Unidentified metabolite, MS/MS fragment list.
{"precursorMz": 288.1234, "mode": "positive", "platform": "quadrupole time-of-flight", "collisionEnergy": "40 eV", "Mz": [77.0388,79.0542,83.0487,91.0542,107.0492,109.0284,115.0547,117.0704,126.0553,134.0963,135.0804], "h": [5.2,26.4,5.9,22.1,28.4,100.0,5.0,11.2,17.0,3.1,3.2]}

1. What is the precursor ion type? [M+H]+
2. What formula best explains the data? C16H17NO4
3. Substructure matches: carboxylic acid; amide; benzene ring; furan
4. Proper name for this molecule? 2-[(5-methylfuran-2-yl)formamido]-2-phenylbutanoic acid
5. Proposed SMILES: CCC(NC(=O)c1ccc(C)o1)(C(=O)O)c1ccccc1
